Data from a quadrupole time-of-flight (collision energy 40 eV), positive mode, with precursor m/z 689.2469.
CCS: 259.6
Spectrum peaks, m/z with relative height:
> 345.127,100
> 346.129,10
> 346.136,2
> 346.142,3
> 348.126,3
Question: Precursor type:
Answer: [2M+H]+
Question: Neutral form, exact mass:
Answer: 344.1195
Question: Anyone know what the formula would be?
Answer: C18H20N2O3S
